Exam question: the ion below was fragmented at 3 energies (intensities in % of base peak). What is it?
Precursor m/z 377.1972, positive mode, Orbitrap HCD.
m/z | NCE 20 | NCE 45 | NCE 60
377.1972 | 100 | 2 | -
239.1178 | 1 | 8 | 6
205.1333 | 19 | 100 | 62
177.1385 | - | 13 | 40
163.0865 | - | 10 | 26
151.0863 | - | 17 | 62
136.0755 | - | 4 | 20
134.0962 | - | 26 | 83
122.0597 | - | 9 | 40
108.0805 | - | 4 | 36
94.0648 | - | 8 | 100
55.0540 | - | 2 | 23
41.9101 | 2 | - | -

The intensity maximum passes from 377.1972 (C22H25N4O2+) at low energy to 94.0648 (C6H8N+) at high energy.
Ionized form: [M+H]+. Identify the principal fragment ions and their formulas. 205.1333 C12H17N2O+; 177.1385 C11H17N2+; 163.0865 C9H11N2O+; 151.0863 C8H11N2O+; 136.0755 C8H10NO+; 122.0597 C7H8NO+; 94.0648 C6H8N+; 55.0540 C4H7+. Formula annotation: C22H24N4O2. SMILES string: Cn1ccc(CN2CCC(n3nc(-c4ccccc4)ccc3=O)CC2)cc1=O.
